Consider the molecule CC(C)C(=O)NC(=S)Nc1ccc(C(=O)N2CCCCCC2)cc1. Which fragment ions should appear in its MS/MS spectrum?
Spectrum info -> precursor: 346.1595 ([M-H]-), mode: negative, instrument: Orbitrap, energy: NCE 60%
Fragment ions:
[41.998, 20], [57.975, 8], [86.061, 100], [217.134, 9], [242.129, 15], [287.175, 8]
